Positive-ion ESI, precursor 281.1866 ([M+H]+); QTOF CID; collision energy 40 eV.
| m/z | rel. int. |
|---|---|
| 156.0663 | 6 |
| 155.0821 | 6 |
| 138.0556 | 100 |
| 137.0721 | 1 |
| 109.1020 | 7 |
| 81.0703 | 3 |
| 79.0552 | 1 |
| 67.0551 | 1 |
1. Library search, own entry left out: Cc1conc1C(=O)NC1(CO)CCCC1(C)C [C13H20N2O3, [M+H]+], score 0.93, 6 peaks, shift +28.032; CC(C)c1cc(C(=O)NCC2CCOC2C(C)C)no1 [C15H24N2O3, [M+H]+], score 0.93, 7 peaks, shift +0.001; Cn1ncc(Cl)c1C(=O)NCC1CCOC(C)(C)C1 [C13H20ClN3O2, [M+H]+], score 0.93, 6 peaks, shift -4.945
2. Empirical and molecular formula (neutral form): C15H24N2O3
3. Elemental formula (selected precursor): C15H25N2O3+
4. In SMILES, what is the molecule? C1CCCCC(CO)C1NC(=O)c1cc(C(C)C)on1
